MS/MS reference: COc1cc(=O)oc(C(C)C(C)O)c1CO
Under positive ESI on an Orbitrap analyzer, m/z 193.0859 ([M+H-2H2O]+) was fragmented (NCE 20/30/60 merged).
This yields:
- Tall [30-100%]: 193.0862	165.0911
- Medium [5-30%]: 105.0696	161.0597	69.0696	133.0647	79.0539	179.0703
